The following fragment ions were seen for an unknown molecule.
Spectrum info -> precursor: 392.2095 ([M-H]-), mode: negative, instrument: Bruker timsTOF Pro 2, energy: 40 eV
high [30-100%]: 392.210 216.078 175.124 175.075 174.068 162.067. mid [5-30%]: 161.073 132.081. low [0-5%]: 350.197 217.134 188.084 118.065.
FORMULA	C22H27N5O2
SMILES	Cc1ccccc1N1CCN(C(=O)CCc2c(C)nc3cc(O)nn3c2C)CC1
